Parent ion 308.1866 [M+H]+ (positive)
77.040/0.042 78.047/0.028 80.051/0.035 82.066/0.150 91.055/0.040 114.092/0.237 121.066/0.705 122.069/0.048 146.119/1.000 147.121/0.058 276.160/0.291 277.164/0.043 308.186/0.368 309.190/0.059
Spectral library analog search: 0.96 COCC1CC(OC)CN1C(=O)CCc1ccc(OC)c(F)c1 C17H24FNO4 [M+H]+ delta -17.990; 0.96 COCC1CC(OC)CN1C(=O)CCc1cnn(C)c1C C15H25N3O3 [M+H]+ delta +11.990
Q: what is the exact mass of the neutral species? 307.1784
Formula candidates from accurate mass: C10H25N7O2S (+0.9 ppm), C17H25NO4 (+3.1 ppm), C15H30FNS2 (-3.4 ppm); 15 CHNOPSFCl formulas within 10 ppm
What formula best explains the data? C17H25NO4
Detected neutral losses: CH4O (methanol) to 276.160
Which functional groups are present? amide, methoxy, benzene ring, pyrrolidine
Structural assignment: COCC1CC(OC)CN1C(=O)CCc1ccc(OC)cc1
Instrument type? Bruker timsTOF Pro 2
CE: stepped 20/40/60 eV
Collision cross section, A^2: 168.4
